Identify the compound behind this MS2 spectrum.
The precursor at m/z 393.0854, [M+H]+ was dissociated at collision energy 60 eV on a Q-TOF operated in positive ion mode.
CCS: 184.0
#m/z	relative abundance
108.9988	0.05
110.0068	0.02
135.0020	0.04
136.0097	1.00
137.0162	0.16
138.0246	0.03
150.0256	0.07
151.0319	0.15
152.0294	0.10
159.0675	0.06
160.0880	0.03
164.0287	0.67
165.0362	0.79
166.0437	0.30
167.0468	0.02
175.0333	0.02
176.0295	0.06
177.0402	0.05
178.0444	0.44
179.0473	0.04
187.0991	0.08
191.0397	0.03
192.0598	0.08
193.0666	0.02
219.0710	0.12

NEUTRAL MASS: 392.0777
PRECURSOR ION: C17H18FN4O2S2+
FRAGMENTS: 166.0437 C7H8N3S+
FORMULA: C17H17FN4O2S2
RDBE: 11
GROUPS: aniline nitrogen, sulfonamide, benzene ring, piperazine, thiophene, pyrimidine, aryl fluoride
SMILES: Cc1cccc(S(=O)(=O)N2CCN(c3ncnc4ccsc34)CC2)c1F
